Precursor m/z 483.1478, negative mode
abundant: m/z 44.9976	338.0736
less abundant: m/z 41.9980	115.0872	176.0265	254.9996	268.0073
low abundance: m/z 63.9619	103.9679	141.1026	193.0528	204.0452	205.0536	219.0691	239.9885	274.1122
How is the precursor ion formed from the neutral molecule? [M+HCOO]-. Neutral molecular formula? C20H27ClN4O3S. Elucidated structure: CC1=C(c2ccc(Cl)cc2)S(=O)(=O)N=C1N1CCC(NC(=O)NC(C)(C)C)CC1. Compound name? 1-{1-[5-(4-CHLOROPHENYL)-4-METHYL-1,1-DIOXIDO-3-ISOTHIAZOLYL]-4-PIPERIDINYL}-3-(2-METHYL-2-PROPANYL)UREA. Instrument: Orbitrap ID-X. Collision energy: 60% (normalized).
